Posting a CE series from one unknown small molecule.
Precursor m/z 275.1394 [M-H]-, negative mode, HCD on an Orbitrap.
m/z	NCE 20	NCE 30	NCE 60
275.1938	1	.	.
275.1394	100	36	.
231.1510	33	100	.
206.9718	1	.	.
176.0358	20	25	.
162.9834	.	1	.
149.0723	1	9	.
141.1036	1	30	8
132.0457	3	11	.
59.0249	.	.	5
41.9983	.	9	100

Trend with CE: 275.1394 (C15H19N2O3-) dominant early, 41.9983 (CNO-) dominant late.
Molecular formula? C15H20N2O3. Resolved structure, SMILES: CC1(C)CCCN1C(=O)NCc1cccc(C(=O)O)c1.
